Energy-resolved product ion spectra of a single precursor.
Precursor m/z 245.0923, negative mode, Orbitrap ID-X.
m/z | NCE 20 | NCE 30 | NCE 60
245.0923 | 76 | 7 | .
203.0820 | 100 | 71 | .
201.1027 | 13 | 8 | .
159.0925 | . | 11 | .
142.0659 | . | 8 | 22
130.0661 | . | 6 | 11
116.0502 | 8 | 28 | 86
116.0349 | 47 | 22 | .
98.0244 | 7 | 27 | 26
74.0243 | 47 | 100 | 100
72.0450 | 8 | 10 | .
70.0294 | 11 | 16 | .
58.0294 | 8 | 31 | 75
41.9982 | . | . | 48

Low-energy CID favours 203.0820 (C11H11N2O2-), whereas high-energy CID favours 74.0243 (C2H4NO2-).
1. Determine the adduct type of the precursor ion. [M-H]-
2. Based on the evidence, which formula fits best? C13H14N2O3
3. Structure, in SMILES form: CC(=O)NC(Cc1c[nH]c2ccccc12)C(=O)O
4. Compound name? N-Acetyl-L-tryptophan
